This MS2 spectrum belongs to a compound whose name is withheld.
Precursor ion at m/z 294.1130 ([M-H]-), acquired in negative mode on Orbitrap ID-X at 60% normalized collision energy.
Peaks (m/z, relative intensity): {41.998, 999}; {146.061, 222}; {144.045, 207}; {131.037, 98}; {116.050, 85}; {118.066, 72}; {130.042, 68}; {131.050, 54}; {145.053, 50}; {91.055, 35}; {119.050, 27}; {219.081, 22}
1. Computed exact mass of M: 295.1208
2. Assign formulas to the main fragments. 146.061 C9H8NO-, 144.045 C9H6NO-, 131.050 C9H7O-, 131.037 C8H5NO-, 130.042 C9H6O-, 118.066 C8H8N-, 116.050 C8H6N-, 41.998 CNO-
3. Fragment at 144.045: C9H6NO-
4. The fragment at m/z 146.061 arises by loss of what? C9H8O2
5. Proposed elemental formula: C18H17NO3
6. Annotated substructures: carboxylic acid, amide, benzene ring
7. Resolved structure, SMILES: c1(C(=O)O)ccc(CCNC(=O)C2Cc3ccccc32)cc1
